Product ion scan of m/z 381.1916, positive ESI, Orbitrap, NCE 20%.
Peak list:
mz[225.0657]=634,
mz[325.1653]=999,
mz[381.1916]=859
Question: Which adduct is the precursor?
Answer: [M+H]+
Question: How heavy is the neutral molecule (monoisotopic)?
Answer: 380.1848
Question: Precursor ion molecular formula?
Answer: C21H25N4O3+
Question: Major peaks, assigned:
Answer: 325.1653 C18H21N4O2+; 225.0657 C13H9N2O2+
Question: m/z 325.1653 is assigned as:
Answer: C18H21N4O2+
Question: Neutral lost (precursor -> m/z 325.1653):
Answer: C3H4O
Question: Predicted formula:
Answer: C21H24N4O3
Question: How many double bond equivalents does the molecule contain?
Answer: 12
Question: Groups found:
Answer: amide; benzene ring; pyridine
Question: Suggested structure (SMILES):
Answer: CCC(=O)N1CCCN(C(=O)c2cccc(NC(=O)c3cccnc3)c2)CC1
Question: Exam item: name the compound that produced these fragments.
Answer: N-[3-(4-propanoyl-1,4-diazepane-1-carbonyl)phenyl]pyridine-3-carboxamide
